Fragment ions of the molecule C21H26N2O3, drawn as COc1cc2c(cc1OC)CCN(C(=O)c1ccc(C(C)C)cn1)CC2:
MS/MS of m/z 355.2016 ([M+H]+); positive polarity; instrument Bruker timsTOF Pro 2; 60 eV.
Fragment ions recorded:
major (above 30% of base peak): 77.0397, 91.0554, 93.0709, 120.0819. moderate (5-30%): 78.0349, 80.0505, 103.0552, 105.0585, 118.0660, 138.0924, 160.0828.
